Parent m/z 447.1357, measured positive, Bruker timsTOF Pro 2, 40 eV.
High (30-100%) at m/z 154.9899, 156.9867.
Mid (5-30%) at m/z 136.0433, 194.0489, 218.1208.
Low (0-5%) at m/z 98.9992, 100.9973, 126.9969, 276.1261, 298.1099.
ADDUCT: [M+NH4]+
FORMULA: C19H24ClNO6S
SMILES: O=C(OCC(=O)N(C1CCCCC1)C1CCS(=O)(=O)C1)c1cc(Cl)ccc1O
